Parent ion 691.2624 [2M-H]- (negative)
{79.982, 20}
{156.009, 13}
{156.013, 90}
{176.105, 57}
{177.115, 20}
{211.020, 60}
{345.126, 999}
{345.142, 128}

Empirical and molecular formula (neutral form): C18H22N2O3S. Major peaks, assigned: 156.013 C6H6NO2S-. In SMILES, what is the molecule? c1(CNC(=O)c2ccccc2CC(C)C)ccc(S(N)(=O)=O)cc1. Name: 2-(2-methylpropyl)-N-[(4-sulfamoylphenyl)methyl]benzamide. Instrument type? Bruker timsTOF Pro 2. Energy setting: 60 eV. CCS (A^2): 261.7.
